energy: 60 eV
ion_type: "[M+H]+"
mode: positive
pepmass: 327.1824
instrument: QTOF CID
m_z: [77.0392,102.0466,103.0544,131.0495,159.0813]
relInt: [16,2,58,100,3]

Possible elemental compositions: C18H22N4O2 (+2.6 ppm), C16H32Cl2O2 (-8.6 ppm), C12H27ClN4O4 (+9.3 ppm); 33 CHNOPSFCl formulas within 10 ppm. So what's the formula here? C18H22N4O2. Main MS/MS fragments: 159.0813 C11H11O+; 131.0495 C9H7O+; 103.0544 C8H7+; 77.0392 C6H5+. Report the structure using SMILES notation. O=C(c1ccc(C2CCC2)cc1)N1CCOCC1c1ncnn1C.
